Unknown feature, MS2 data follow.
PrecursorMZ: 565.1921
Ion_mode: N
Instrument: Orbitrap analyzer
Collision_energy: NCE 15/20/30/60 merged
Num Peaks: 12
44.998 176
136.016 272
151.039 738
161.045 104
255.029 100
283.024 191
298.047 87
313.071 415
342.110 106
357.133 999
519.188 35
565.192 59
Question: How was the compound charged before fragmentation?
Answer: [M+HCOO]-
Question: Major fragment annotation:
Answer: 357.133 C20H21O6-; 151.039 C8H7O3-; 136.016 C7H4O3-
Question: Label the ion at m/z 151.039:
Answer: C8H7O3-
Question: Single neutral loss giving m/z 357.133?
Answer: C7H12O7
Question: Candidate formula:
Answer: C26H32O11
Question: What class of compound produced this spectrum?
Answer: Lignans, neolignans and related compounds / Lignan glycosides
Question: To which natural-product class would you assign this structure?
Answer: Shikimates and Phenylpropanoids > Lignans
Question: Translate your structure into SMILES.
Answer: COc1cc(C2OCC3C(c4ccc(OC5OC(CO)C(O)C(O)C5O)c(OC)c4)OCC23)ccc1O
Question: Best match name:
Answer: Epipinoresinol-4'-O-|A-D-glucoside
